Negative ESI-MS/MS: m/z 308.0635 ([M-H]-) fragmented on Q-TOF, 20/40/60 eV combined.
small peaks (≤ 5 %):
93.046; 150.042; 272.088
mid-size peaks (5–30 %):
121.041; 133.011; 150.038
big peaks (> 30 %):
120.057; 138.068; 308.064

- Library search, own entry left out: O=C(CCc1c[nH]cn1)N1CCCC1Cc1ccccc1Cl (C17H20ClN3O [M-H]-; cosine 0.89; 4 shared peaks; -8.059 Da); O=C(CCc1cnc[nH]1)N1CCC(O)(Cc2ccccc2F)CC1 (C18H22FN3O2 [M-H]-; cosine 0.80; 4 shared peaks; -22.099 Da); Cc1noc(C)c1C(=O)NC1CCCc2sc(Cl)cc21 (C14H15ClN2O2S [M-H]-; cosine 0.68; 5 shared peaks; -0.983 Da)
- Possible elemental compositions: C14H16ClN3OS (+1.7 ppm), C13H18Cl2FNO2 (+3.0 ppm), C9H16FN5O2S2 (-7.0 ppm), C15H11N5OS (+7.6 ppm); 60 CHNOPSFCl formulas within 10 ppm
- State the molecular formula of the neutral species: C14H16ClN3OS
- Elemental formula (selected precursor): C14H15ClN3OS-
- Formula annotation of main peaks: 150.038 C8H8NS-, 138.068 C6H8N3O-, 133.011 C8H5S-, 121.041 C6H5N2O-, 120.057 C6H6N3-
- Proposed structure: O=C(CCc1c[nH]cn1)NC1CCCc2sc(Cl)cc21
